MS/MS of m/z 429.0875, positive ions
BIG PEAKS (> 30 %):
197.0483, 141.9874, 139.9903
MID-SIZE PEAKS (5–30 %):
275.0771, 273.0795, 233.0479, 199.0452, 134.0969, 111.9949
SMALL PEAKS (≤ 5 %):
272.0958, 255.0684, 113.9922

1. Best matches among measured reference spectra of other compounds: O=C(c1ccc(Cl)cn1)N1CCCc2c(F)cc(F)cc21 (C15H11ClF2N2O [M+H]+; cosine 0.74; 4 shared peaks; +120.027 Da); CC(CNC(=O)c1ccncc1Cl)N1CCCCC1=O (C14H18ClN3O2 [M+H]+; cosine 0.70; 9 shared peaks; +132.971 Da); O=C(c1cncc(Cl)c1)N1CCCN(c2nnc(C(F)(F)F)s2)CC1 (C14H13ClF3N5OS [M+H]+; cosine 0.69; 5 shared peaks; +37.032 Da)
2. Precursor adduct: [M+H]+
3. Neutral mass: 428.0807
4. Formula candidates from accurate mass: C21H18Cl2N4O2 (-1.1 ppm), C27H12N2O4 (+1.2 ppm), C10H20Cl2F2N6O6 (+3.0 ppm), C17H14Cl2N10 (+5.2 ppm); 313 CHNOPSFCl formulas within 10 ppm
5. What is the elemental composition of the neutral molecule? C21H18Cl2N4O2
6. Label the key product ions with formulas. 197.0483 C9H10ClN2O+; 139.9903 C6H3ClNO+; 134.0969 C9H12N+
7. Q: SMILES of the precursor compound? CC(CN(C(=O)c1ccncc1Cl)c1ccccc1)NC(=O)c1ccncc1Cl
8. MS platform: Bruker timsTOF Pro 2
9. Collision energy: 40 eV
10. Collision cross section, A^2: 199.9
